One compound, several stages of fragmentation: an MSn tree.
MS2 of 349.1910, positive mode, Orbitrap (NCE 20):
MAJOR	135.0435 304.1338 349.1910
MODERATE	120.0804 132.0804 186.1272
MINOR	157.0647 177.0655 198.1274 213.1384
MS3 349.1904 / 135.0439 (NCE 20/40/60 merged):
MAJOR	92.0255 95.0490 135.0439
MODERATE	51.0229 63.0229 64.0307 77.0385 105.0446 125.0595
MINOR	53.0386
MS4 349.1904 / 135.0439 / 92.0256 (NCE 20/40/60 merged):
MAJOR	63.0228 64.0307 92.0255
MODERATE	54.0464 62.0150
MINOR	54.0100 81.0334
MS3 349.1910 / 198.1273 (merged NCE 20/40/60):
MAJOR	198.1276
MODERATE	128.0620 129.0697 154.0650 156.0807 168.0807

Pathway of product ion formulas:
C22H25N2O2+, minus C14H18N2 gives C8H7O2+, minus C2H3O gives C6H4O+
C22H25N2O2+, minus C8H9NO2 gives C14H16N+
adduct	[M+H]+
formula	C22H24N2O2
smiles	c1(C(=O)N2CCc3cn(CCC)c4cccc(c34)C2)ccc(OC)cc1
name	(4-methoxyphenyl)(1-propyl-1,3,4,6-tetrahydro-5H-azepino[5,4,3-cd]indol-5-yl)methanone
